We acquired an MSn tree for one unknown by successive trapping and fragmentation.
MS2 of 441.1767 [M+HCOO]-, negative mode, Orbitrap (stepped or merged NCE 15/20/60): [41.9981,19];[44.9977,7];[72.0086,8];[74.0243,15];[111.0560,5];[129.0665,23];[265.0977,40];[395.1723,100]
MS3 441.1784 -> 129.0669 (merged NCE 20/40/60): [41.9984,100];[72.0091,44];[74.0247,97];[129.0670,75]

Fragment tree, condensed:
C22H25N4O6- -(C17H16N2O4)-> C5H9N2O2-
Question: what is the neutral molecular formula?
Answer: C21H24N4O4
Question: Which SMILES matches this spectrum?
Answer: Cc1ccc(C(=O)Nc2cccc(CNC(=O)N3CCOC(C(N)=O)C3)c2)cc1
